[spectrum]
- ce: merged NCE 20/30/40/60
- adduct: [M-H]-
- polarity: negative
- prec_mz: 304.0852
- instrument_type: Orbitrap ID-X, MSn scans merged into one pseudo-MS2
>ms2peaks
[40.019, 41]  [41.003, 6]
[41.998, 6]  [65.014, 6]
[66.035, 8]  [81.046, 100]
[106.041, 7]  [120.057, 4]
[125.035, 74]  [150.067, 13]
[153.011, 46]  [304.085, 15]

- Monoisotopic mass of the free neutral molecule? 305.0931
- Precursor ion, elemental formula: C15H15ClN3O2-
- Fragmentation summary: 153.011 C8H6ClO-, 150.067 C7H8N3O-, 106.041 C5H4N3-, 81.046 C4H5N2-, 66.035 C4H4N-, 65.014 C3HN2-, 41.003 C2HO-, 40.019 C2H2N-
- formula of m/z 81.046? C4H5N2-
- What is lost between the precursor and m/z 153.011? C7H9N3O
- Diagnostic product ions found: 41.998 = cyanate
- Formula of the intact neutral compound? C15H16ClN3O2
- Anyone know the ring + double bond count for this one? 9
- Which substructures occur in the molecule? amide; benzene ring; morpholine; pyrazole; aryl chloride
- 2D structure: Cc1cc(C(=O)N2CCOC(c3ccc(Cl)cc3)C2)n[nH]1
